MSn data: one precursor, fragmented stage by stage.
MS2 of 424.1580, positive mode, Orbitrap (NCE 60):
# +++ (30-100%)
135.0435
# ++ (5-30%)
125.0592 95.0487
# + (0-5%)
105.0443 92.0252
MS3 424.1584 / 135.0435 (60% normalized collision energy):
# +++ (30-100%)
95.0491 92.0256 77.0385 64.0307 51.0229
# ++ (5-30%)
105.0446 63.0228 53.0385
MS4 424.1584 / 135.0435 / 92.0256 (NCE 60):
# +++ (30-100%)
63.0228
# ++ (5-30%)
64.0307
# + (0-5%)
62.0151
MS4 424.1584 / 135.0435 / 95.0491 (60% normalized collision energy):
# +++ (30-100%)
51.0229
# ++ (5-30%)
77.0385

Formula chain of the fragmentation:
C24H26NO4S+, minus C16H19NO2S gives C8H7O2+, minus C2H3O gives C6H4O+
C24H26NO4S+, minus C16H19NO2S gives C8H7O2+, minus C2O gives C6H7O+
Adduct: [M+H]+
Formula: C24H25NO4S
Smiles: COc1ccc(C(=O)CC(Sc2ccccc2N)c2ccc(OC)c(OC)c2)cc1
